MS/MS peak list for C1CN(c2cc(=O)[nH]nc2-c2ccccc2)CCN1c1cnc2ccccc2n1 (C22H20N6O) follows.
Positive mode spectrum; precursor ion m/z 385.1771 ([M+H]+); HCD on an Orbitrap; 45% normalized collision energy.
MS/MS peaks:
  peak_mz         I       ion
 172.0868       100 C10H10N3+
 198.1026        42 C12H12N3+
 214.0977        28 C12H12N3O+
 240.1135        17 C14H14N3O+
 199.0739        16
 226.0980         9 C13H12N3O+
 170.0712         8  C10H8N3+
 145.0756         8   C9H9N2+
 385.1780         8 C22H21N6O+
 212.0825         4 C12H10N3O+
 147.0555         4  C8H7N2O+
